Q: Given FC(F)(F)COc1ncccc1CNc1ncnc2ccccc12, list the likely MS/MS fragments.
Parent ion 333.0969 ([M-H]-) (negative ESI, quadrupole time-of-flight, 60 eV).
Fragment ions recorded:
136.020 100
68.997 100
142.041 94
116.013 67
79.000 66
88.020 30
205.064 17
233.082 15
89.003 10
89.998 10
243.069 10
168.056 10
115.029 9
116.025 9
108.026 8
117.044 7
Ion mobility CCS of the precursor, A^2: 176.5
